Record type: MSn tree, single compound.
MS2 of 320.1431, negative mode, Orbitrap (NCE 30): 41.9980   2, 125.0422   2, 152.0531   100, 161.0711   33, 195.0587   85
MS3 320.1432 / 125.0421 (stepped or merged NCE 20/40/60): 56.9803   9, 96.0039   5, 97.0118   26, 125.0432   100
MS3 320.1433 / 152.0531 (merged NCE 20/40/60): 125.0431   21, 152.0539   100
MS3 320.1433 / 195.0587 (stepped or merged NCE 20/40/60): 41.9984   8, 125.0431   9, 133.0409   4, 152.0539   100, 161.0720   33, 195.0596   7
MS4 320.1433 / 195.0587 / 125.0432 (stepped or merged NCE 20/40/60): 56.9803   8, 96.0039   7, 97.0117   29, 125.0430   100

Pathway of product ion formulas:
C16H22N3O2S-, minus C8H12N2O2 gives C8H10NS-
C16H22N3O2S-, minus C7H11NO gives C9H11N2OS-
State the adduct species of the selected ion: [M-H]-. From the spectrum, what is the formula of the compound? C16H23N3O2S. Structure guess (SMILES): NC(=O)c1c(NC(=O)NC2CCCCC2)sc2c1CCCC2.
